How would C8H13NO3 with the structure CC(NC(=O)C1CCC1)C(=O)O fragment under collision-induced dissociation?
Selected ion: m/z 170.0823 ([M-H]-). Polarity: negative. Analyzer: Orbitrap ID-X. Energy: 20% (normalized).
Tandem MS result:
ProductMz;Rel. Int. %
88.0400;84
98.0607;3
126.0922;5
170.0820;100
